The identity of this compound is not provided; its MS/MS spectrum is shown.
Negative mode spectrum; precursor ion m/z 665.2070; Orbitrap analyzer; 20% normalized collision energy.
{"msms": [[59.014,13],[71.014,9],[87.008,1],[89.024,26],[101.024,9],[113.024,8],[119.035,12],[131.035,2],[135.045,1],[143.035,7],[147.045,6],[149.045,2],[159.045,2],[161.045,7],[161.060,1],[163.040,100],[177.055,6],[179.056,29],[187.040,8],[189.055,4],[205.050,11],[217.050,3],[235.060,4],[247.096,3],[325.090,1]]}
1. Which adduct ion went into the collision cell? [M+HCOO]-
2. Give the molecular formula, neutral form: C30H36O14
3. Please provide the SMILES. CC1=CC(=O)C2(OC3OC(C)C(O)C(OC(=O)C=Cc4ccccc4)C3O)C=COC(OC3OC(CO)C(O)C(O)C3O)C12
